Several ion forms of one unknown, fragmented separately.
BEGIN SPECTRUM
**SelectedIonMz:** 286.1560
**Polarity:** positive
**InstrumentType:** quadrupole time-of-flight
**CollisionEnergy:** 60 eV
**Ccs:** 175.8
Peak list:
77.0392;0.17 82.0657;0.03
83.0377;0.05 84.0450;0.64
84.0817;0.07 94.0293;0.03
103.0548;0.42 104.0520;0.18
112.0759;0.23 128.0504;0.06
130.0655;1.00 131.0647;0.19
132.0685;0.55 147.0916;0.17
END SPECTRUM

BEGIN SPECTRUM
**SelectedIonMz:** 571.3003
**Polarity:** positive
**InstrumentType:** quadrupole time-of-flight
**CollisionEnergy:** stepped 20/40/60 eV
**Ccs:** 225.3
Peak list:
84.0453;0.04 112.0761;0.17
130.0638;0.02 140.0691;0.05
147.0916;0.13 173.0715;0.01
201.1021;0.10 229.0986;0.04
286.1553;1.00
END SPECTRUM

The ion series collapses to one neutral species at 285.1487 from 286.1560 as [M+H]+; 285.1465 from 571.3003 as [2M+H]+.
Q: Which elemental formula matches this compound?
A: C16H19N3O2
Q: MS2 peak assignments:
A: from the [M+H]+ precursor, 132.0685 C8H8N2+, 112.0759 C6H10NO+, 103.0548 C8H7+, 84.0450 C4H6NO+, 77.0392 C6H5+
Q: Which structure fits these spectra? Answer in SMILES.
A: CCc1ccccc1-c1noc(C2CC(=O)N(CC)C2)n1
